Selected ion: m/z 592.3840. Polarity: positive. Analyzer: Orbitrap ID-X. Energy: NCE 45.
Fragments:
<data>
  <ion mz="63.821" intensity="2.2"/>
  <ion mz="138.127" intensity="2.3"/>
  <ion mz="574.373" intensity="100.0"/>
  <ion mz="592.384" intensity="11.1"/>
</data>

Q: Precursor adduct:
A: [M+H]+
Q: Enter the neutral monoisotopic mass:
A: 591.3771
Q: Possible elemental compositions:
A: C33H53NO8 (-0.7 ppm), C29H52ClF6N3 (+2.2 ppm), C22H55ClN9O5P (+2.5 ppm), C26H51ClFN9O3 (-3.4 ppm), C27H54F4N3O4P (-3.5 ppm); 84 CHNOPSFCl formulas within 5 ppm
Q: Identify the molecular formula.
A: C33H53NO8
Q: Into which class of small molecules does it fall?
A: Lipids and lipid-like molecules > Steroids and steroid derivatives
Q: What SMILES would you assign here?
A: CC1CCC2N(C1)CC1C3CC4C(CC(=O)C5CC(OC6OC(CO)C(O)C(O)C6O)CCC54C)C3CCC1C2(C)O
Q: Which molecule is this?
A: Imperialine 3-beta-D-glucoside
Q: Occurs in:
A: Fritillaria eduardii
